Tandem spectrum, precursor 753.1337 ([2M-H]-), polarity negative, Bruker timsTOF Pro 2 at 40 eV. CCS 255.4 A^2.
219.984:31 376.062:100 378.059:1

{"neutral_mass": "377.0700", "formula": "C15H20ClNO6S", "precursor_ion": "C30H39Cl2N2O12S2-", "fragments": "376.062 C15H19ClNO6S-, 219.984 C7H7ClNO3S-", "groups": "carboxylic acid, methoxy, sulfonamide, benzene ring, aryl chloride", "smiles": "COc1cc(Cl)ccc1S(=O)(=O)NCC(C(=O)O)C1CCOCC1"}
